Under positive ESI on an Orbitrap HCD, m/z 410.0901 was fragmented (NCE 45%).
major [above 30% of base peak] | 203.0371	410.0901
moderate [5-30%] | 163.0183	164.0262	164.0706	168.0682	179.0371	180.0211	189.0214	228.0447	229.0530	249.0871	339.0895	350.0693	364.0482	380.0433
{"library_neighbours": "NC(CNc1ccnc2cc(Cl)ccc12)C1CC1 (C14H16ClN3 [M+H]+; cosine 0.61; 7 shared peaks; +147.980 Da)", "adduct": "[M+H]+", "neutral_mass": "409.0829", "formula": "C21H16ClN3O4", "smiles": "COc1cccc(OC)c1-c1cc(C(=O)O)nn1-c1ccnc2cc(Cl)ccc12"}
